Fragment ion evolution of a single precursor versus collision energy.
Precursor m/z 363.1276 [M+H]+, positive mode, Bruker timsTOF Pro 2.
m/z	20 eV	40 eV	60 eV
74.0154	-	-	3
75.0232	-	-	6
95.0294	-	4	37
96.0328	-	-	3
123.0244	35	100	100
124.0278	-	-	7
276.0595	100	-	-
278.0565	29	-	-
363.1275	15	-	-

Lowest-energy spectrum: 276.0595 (C15H12ClFNO+) on top. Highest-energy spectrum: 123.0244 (C7H4FO+) on top.
Question: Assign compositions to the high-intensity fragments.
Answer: 276.0595 C15H12ClFNO+, 123.0244 C7H4FO+, 95.0294 C6H4F+
Question: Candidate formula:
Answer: C19H20ClFN2O2
Question: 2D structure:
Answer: c1(C(CNC(=O)c2ccccc2F)N2CCOCC2)ccc(Cl)cc1
